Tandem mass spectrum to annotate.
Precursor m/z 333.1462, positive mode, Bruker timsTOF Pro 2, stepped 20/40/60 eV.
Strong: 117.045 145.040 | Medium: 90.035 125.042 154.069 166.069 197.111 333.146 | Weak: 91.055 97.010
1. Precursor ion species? [M+H]+
2. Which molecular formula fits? C18H16N6O
3. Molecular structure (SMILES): N#Cc1ccc(N2CCN(C(=O)c3ccc4[nH]cnc4c3)CC2)nc1
